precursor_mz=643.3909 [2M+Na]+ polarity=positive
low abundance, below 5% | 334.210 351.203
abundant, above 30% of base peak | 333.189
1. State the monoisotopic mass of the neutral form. 310.2005
2. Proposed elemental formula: C15H26N4O3
3. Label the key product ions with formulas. 333.189 C15H26N4NaO3+
4. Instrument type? Bruker timsTOF Pro 2
5. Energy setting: 20 eV
6. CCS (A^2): 251.2
